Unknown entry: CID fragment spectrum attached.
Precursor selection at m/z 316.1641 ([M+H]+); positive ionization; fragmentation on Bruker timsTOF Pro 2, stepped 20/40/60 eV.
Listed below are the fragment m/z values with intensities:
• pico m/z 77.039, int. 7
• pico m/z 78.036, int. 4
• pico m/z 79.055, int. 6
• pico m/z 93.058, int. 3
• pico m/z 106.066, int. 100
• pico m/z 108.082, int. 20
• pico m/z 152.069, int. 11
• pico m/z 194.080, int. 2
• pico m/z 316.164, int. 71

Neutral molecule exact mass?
315.1558
What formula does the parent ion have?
C15H21F3N3O+
Product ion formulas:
152.069 C6H9F3N+
Give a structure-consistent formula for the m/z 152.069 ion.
C6H9F3N+
Which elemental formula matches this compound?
C15H20F3N3O
Give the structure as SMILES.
CC(=O)N1CC(NCc2cccnc2C)CCC1C(F)(F)F
